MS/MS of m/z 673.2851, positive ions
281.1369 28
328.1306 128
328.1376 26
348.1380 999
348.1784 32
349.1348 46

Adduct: [2M+Na]+
Formula: C17H21F2NO3
Fragments: 348.1380 C17H21F2NNaO3+
Instrument: Bruker timsTOF Pro 2
Collision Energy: 60 eV
Ccs: 255.9
